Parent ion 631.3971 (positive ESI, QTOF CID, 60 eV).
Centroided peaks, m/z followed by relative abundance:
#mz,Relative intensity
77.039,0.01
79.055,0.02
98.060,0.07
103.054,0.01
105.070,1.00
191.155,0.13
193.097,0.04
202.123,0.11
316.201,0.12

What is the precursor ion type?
[2M+H]+
exact_mass_neutral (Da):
315.1947
Which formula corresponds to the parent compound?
C18H25N3O2
Top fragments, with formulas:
316.201 C18H26N3O2+; 191.155 C12H19N2+; 105.070 C8H9+
Which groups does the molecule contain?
amide, lactam, tertiary amine, benzene ring, piperazine
Assigned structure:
Cc1cccc(CN2CCN(C(=O)C3CCCC(=O)N3)CC2)c1
